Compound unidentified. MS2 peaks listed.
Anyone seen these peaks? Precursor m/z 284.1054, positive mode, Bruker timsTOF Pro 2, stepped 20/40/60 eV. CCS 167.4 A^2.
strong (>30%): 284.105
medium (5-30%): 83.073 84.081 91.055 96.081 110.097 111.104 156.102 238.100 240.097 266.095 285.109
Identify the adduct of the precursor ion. [M+H]+. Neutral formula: C14H18ClNO3. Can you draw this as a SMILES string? O=C(O)C1CCCN(CCOc2cccc(Cl)c2)C1.
